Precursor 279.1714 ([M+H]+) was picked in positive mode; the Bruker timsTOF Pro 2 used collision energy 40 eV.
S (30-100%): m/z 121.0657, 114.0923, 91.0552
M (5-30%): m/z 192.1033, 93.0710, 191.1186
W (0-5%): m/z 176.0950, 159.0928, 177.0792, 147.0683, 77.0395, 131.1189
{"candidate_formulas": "C13H27O4P (-2.1 ppm), C14H27ClO3 (-2.7 ppm), C15H22N2O3 (+3.9 ppm), C12H26N2O3S (-8.2 ppm), C8H19FN8O2 (+9.4 ppm); 13 CHNOPSFCl formulas within 10 ppm", "formula": "C15H22N2O3", "smiles": "O=C(Cc1ccccc1OC)NCCNC(=O)C(C)C", "name": "N-{2-[2-(2-methoxyphenyl)acetamido]ethyl}-2-methylpropanamide"}
